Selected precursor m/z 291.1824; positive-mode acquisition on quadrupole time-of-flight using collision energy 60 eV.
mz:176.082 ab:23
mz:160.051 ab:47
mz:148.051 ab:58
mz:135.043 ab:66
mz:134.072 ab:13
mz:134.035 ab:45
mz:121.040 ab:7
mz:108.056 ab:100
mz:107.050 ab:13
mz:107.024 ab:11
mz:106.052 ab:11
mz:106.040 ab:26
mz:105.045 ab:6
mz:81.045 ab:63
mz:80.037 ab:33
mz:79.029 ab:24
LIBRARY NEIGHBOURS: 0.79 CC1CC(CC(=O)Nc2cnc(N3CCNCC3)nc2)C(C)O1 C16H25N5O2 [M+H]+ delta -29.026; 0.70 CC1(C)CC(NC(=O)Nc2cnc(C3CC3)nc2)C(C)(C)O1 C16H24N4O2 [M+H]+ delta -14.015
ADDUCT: [M+H]+
FORMULA: C15H22N4O2
FRAGMENTS: 160.051 C8H6N3O+; 148.051 C7H6N3O+; 134.035 C6H4N3O+; 108.056 C5H6N3+; 106.040 C5H4N3+; 81.045 C4H5N2+; 80.037 C4H4N2+; 79.029 C4H3N2+
SMILES: CCOC1CC(NC(=O)Nc2cnc(CC3CC3)nc2)C1
